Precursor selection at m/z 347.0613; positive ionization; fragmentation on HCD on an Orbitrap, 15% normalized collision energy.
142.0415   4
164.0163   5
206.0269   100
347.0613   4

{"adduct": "[M+H]+", "formula": "C17H15ClN2O2S", "precursor_ion": "C17H16ClN2O2S+", "fragments": "206.0269 C10H8NO2S+, 164.0163 C8H6NOS+, 142.0415 C7H9ClN+", "rdbe": "11", "groups": "amide; lactam; thioether; benzene ring; aryl chloride", "smiles": "CN(C(=O)CC1Sc2ccccc2NC1=O)c1ccc(Cl)cc1"}
